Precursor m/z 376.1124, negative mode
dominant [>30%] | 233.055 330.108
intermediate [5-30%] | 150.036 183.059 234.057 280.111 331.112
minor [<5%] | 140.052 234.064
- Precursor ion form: [M+HCOO]-
- Formulas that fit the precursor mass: C14H16F3N3O3 (-0.5 ppm), C13H27Cl2NO2S (+0.7 ppm), C10H18N7O4P (-4.8 ppm), C14H22ClN3O2S (+6.3 ppm), C12H24ClFNO4P (+8.0 ppm); 57 CHNOPSFCl formulas within 10 ppm
- Identify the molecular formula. C14H16F3N3O3
- Losses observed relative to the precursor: CH2O2 (formic acid from the adduct) to 330.108
- Canonical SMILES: C1(=O)CC(NC(=O)NCc2cc(F)ccc2OC(F)F)CN1C
- Can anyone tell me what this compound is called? 1-{[2-(difluoromethoxy)-5-fluorophenyl]methyl}-3-[(3S)-1-methyl-5-oxopyrrolidin-3-yl]urea
- Instrument: Bruker timsTOF Pro 2
- CE: 20 eV
- Collision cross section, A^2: 181.9
